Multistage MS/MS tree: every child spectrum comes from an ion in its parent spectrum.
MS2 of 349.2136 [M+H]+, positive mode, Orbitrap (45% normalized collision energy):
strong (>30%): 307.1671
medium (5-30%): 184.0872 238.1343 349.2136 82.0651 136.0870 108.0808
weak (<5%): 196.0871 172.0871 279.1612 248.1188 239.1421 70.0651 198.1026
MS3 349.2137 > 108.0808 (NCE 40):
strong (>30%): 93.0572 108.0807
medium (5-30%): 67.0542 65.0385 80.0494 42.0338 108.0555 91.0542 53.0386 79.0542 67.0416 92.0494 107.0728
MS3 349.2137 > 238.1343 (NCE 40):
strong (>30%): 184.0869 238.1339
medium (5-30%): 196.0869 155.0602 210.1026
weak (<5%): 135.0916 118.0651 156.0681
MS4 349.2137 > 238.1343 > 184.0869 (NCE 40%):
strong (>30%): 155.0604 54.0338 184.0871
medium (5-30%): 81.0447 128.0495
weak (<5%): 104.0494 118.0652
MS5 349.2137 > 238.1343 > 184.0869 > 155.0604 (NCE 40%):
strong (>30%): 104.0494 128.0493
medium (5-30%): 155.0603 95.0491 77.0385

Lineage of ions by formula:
C20H25N6+ -(C5H9N3)-> C15H16N3+ -(C4H6)-> C11H10N3+ -(CH3N)-> C10H7N2+
FORMULA	C20H24N6
SMILES	C1CC(c2nncn2C(C)C)CCN1c1ccnc(-c2ccccc2)n1
